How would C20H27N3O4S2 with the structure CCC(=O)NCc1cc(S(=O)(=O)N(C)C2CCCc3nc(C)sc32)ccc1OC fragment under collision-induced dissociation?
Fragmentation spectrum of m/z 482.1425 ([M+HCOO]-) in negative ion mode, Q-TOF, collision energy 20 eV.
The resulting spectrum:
285.090; 100 "C12H17N2O4S-" / 286.082; 15 / 326.006; 8 / 390.140; 4 / 422.124; 32 "C19H24N3O4S2-"
